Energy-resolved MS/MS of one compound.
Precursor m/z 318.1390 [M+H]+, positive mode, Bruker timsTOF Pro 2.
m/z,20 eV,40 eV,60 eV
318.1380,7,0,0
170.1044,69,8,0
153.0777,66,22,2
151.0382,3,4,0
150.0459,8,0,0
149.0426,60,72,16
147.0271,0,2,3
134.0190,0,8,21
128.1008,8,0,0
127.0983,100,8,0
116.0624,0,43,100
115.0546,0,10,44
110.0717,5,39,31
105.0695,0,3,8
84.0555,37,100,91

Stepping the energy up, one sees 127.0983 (C5H11N4+) lose its lead to 116.0624 (C9H8+).
Major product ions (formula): 170.1044 C6H12N5O+, 153.0777 C6H9N4O+, 149.0426 C9H9S+, 134.0190 C8H6S+, 127.0983 C5H11N4+, 116.0624 C9H8+, 115.0546 C9H7+, 110.0717 C5H8N3+
What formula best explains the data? C15H19N5OS
SMILES: CC(NC(=O)NC1CCSc2ccccc21)c1nncn1C
Title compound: 1-(3,4-dihydro-2H-1-benzothiopyran-4-yl)-3-[1-(4-methyl-4H-1,2,4-triazol-3-yl)ethyl]urea
